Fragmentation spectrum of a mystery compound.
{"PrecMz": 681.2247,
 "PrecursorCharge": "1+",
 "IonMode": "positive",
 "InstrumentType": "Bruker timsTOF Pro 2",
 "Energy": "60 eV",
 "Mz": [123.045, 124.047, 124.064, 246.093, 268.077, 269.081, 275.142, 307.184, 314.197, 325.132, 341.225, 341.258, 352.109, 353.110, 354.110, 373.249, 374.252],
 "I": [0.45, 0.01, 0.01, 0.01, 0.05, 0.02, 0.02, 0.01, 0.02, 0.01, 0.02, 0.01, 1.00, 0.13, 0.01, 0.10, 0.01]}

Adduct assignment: [2M+Na]+
Which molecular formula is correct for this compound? C17H16FN3O3
Proposed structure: Cc1cc(C(=O)NC(c2noc(C)n2)c2ccccc2F)c(C)o1
